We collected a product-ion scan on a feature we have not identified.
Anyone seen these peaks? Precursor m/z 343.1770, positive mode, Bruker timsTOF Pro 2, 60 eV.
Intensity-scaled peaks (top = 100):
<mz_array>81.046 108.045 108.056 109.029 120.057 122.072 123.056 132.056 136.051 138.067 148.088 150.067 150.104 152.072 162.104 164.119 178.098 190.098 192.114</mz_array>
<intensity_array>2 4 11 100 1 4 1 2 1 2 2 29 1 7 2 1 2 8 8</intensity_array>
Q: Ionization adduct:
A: [M+H]+
Q: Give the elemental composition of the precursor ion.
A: C18H23N4O3+
Q: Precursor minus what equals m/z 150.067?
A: C11H15NO2
Q: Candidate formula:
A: C18H22N4O3
Q: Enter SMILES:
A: Cc1ccc(C(=O)N2CCOC(c3ccnc(N4CCCC4)n3)C2)o1
